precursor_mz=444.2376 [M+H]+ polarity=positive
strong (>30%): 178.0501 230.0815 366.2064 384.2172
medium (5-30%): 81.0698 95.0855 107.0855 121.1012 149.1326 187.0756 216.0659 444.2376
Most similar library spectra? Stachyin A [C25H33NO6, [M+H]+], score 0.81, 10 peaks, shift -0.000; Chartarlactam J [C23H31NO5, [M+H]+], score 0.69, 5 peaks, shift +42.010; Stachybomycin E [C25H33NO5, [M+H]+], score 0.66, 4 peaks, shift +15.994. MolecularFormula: C25H33NO6. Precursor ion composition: C25H34NO6+. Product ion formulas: 384.2172 C23H30NO4+, 366.2064 C23H28NO3+, 230.0815 C13H12NO3+, 187.0756 C12H11O2+, 178.0501 C9H8NO3+. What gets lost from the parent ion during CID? C2H4O2 (acetic acid) to 384.2172. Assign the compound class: Isoindoles and derivatives / Isoindoles. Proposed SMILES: C1CC2C(C)(C)C(OC(C)=O)C(O)CC2(C)C2(Cc3c(O)cc4c(c3O2)CNC4=O)C1C. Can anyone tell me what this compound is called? Chartarlactam K. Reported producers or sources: Stachybotrys chartarum. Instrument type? Orbitrap ID-X, MSn scans merged into one pseudo-MS2. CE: merged NCE 15/20/40/60.
